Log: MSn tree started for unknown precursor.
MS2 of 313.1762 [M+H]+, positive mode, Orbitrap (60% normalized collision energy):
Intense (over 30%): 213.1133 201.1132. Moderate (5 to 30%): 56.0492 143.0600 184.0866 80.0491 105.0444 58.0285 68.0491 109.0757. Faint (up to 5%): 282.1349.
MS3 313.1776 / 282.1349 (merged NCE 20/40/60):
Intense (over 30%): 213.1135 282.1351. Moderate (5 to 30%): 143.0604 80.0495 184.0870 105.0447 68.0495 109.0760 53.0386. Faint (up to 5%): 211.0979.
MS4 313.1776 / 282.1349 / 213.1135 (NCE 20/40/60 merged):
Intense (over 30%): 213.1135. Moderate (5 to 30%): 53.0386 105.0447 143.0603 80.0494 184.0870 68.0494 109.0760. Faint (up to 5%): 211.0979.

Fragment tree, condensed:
C16H21N6O+, minus CH5N gives C15H16N5O+, minus C3H3NO gives C12H13N4+
Q: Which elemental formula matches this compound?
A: C16H20N6O
Q: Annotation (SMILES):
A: CNC(=O)NC1CN(c2nc(-c3ccncc3)nc(C)c2C)C1
